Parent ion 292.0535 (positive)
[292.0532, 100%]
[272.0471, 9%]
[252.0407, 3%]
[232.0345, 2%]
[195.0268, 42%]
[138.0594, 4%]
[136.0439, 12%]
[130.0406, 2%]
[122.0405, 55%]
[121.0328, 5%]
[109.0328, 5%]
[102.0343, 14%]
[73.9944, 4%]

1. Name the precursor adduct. [M+H]+
2. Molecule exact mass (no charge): 291.0453
3. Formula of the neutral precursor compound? C11H9F4N3S
4. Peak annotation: 272.0471 C11H9F3N3S+, 195.0268 C8H6FN3S+
5. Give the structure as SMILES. CC(Sc1nnc(-c2ccccc2F)[nH]1)C(F)(F)F
6. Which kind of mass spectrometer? Bruker timsTOF Pro 2
7. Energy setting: 20/40/60 eV combined
8. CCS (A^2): 155.9
